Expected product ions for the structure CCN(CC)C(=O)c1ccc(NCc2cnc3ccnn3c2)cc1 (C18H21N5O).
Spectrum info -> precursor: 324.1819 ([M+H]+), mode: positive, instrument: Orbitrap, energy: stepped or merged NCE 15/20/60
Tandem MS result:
#m/e height
132.055 999
251.093 936
105.044 75
324.182 48
72.044 24
